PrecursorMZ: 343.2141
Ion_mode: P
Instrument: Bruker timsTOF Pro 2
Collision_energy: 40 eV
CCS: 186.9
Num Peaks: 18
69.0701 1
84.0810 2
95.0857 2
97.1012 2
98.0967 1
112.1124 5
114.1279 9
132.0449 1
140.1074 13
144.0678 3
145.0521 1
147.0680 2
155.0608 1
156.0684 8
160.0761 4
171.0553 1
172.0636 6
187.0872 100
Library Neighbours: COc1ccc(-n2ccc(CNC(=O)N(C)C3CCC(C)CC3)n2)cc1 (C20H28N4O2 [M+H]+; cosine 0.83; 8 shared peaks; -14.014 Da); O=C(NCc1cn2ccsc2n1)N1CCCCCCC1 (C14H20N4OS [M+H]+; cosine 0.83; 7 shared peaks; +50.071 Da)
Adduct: [M+H]+
Formula: C19H26N4O2
Fragments: 187.0872 C11H11N2O+, 172.0636 C10H8N2O+, 156.0684 C10H8N2+, 140.1074 C8H14NO+, 114.1279 C7H16N+
Name: N-{[1-(4-methoxyphenyl)-1H-pyrazol-3-yl]methyl}azocane-1-carboxamide
Smiles: COc1ccc(-n2ccc(CNC(=O)N3CCCCCCC3)n2)cc1
